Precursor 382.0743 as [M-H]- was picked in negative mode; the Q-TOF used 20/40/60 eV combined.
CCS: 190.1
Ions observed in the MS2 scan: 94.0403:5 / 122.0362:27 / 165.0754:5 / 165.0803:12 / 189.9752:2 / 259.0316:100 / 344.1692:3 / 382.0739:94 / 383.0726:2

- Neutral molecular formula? C15H18ClN5O3S
- Determine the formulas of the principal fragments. 259.0316 C10H12ClN2O2S-; 122.0362 C5H4N3O-; 94.0403 C4H4N3-
- Give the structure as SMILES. O=C(CCc1nnc[nH]1)N1CCN(S(=O)(=O)c2ccccc2Cl)CC1
